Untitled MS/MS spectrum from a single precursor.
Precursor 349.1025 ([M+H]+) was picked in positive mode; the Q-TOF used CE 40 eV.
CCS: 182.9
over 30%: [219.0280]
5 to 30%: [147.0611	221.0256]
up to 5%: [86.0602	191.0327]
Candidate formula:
C17H17FN2O3S
Functional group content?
amide; benzene ring; morpholine; thiophene; aryl fluoride
Structure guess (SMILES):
Cc1sc(C(=O)N2CCOC(C(N)=O)C2)cc1-c1ccc(F)cc1
